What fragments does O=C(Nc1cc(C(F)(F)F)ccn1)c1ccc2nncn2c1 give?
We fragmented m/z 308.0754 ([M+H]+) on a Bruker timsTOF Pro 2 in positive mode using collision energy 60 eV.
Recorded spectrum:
strong (>30%): 146.0217 93.0450 120.0558 118.0404 78.0340 126.0157
medium (5-30%): 108.0560 189.0271 91.0295 119.0243 66.0341 64.0182
Collision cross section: 172.1
